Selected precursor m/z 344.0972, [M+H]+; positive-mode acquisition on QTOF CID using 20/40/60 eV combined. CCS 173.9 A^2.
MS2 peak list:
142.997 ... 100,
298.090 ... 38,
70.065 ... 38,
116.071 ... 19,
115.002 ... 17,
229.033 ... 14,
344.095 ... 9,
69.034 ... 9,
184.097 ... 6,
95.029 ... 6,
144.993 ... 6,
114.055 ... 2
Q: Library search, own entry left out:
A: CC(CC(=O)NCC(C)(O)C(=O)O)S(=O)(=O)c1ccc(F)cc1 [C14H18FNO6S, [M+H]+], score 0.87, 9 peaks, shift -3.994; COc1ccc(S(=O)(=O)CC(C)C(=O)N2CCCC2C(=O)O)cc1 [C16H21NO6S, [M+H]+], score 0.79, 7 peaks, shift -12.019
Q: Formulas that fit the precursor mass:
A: C15H18FNO5S (+2.8 ppm), C11H17F3N3O4P (-2.8 ppm), C10H19ClFN5O3S (+5.3 ppm); 82 CHNOPSFCl formulas within 10 ppm
Q: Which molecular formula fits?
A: C15H18FNO5S
Q: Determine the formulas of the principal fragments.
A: 298.090 C14H17FNO3S+; 229.033 C10H10FO3S+; 184.097 C9H14NO3+; 116.071 C5H10NO2+; 115.002 C5H4FS+; 95.029 C6H4F+; 70.065 C4H8N+; 69.034 C4H5O+
Q: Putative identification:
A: (2R)-1-[3-(4-fluorobenzenesulfonyl)butanoyl]pyrrolidine-2-carboxylic acid
Q: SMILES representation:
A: C1CCC(C(=O)O)N1C(=O)CC(C)S(=O)(=O)c1ccc(F)cc1
